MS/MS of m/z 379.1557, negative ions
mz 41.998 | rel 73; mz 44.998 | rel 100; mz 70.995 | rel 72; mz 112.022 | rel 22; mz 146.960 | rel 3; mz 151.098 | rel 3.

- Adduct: [M+HCOO]-
- Composition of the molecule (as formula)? C15H22N6OS
- Fragmentation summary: 41.998 CNO-
- What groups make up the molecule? amide, thiazole, pyrimidine
- Tentative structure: CCNc1cc(NCCNC(=O)c2sc(C)nc2C)nc(C)n1
- MS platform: Orbitrap ID-X
- Which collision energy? 60% (normalized)
